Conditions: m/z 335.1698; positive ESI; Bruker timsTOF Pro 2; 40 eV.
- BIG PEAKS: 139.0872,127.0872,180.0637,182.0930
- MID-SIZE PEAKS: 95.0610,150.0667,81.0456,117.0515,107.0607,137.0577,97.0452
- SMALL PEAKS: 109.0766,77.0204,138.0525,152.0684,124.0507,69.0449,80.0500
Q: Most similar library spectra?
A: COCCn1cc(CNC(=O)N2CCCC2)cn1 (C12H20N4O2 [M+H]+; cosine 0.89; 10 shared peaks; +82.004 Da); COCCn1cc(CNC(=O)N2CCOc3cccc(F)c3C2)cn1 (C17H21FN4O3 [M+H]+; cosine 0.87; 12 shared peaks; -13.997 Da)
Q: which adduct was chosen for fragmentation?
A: [M+H]+
Q: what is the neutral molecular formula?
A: C14H21F3N4O2
Q: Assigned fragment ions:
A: 182.0930 C8H12N3O2+; 180.0637 C7H9F3NO+; 150.0667 C7H8N3O+; 137.0577 C6H8F3+; 127.0872 C6H11N2O+; 117.0515 C6H7F2+; 107.0607 C6H7N2+; 97.0452 C6H6F+
Q: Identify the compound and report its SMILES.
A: C(F)(F)(F)C1CCCN(C(=O)NCc2cnn(CCOC)c2)C1
